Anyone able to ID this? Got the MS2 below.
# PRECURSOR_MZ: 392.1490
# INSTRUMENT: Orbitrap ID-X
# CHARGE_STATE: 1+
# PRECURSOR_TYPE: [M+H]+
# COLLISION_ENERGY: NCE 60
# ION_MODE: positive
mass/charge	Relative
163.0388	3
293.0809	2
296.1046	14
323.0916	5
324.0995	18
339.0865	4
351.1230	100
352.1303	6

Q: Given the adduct [M+H]+, what is the neutral mass? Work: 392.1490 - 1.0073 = 391.1417 Da.
The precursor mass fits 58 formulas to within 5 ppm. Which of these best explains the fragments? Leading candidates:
C13H19F2N7O5 +0.4 ppm, 97%
C23H21NO5 -0.6 ppm, 97%
C16H21N7O3S -2.4 ppm, 97%
Fragment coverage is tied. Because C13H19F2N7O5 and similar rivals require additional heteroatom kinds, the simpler C23H21NO5 is chosen (-0.6 ppm; RDBE 14).
Going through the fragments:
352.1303 C21H20O5+, loss of C2H2N
351.1230 C21H19O5+, loss of C2H3N
324.0995 C19H16O5+, loss of C4H6N
323.0916 C19H15O5+, loss of C4H7N
296.1046 C18H16O4+, loss of C5H6NO
Compound: CCc1cc2c(=O)c(-c3ccc4c(c3)OCCCO4)c(C)oc2cc1OCC#N; Formula: C23H21NO5
Which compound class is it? Phenylpropanoids and polyketides > Isoflavonoids > Isoflav-2-enes
